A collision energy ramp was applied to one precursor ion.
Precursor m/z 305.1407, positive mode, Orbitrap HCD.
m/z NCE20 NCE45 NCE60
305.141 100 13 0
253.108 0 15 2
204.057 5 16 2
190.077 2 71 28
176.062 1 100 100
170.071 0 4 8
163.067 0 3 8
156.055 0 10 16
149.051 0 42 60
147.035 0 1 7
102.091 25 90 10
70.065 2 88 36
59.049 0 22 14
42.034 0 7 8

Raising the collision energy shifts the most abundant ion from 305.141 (C15H18FN4O2+) to 176.062 (C9H7FN3+).
Adduct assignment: [M+H]+. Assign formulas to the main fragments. 253.108 C14H13N4O+, 204.057 C10H7FN3O+, 190.077 C10H9FN3+, 176.062 C9H7FN3+, 156.055 C9H6N3+, 149.051 C8H6FN2+, 102.091 C5H12NO+, 70.065 C4H8N+. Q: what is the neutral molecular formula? C15H17FN4O2. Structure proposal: COCCN1CCN(c2ncnc3cccc(F)c23)CC1=O.
